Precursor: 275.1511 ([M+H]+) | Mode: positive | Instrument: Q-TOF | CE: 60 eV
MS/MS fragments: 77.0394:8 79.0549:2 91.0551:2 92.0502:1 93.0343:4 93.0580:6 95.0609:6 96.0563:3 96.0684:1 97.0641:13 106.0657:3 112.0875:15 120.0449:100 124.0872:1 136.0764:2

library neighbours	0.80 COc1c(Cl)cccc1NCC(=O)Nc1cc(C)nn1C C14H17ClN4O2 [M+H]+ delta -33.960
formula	C14H18N4O2
fragments	120.0449 C7H6NO+; 112.0875 C5H10N3+; 95.0609 C5H7N2+; 93.0580 C6H7N+; 77.0394 C6H5+
smiles	COc1ccccc1NCC(=O)Nc1cc(C)nn1C
